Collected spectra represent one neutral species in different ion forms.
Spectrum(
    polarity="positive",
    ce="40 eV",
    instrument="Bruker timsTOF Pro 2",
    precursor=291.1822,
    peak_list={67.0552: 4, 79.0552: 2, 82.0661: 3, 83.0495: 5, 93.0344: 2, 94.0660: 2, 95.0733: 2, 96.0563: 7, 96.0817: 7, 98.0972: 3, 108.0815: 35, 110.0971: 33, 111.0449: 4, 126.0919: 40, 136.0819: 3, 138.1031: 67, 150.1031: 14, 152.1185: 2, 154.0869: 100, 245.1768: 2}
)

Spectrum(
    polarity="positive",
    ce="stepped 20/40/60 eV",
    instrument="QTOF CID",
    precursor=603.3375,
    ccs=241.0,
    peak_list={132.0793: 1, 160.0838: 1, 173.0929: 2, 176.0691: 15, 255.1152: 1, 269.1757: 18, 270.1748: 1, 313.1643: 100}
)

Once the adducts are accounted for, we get 290.1749 from 291.1822 as [M+H]+, 290.1741 from 603.3375 as [2M+Na]+.
{"formula": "C15H22N4O2", "fragments": "from the [2M+Na]+ precursor, 313.1643 C15H22N4NaO2+; 176.0691 C8H11NNaO2+", "smiles": "O=C(O)C12CC1CCCN2Cc1nnc2n1CCCCC2"}
